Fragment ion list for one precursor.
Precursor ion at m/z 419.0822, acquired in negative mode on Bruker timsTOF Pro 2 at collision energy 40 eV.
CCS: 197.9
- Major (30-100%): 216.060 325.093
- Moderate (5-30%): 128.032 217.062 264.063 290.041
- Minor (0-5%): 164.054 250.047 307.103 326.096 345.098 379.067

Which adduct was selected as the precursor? [M-H]-. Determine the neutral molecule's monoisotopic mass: 420.0890. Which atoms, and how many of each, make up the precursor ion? C19H17F2N4OS2-. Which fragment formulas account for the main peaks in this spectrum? 216.060 C11H10N3S-, 128.032 C6H4F2N-. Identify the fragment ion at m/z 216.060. C11H10N3S-. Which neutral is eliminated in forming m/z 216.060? C8H7F2NOS. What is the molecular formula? C19H18F2N4OS2. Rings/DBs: 12. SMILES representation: Nc1nc(SCC(=O)Nc2c(F)cccc2F)nc2sc3c(c12)CCCCC3.
